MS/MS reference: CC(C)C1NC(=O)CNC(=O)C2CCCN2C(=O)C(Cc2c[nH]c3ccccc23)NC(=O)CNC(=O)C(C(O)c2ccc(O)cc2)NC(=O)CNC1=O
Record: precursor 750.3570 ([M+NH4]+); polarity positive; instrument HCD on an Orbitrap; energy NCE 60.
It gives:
70.0649   100 | 72.0805   19 | 127.0864   25 | 130.0652   9 | 134.0600   23 | 155.0815   36 | 159.0919   11 | 162.0551   20
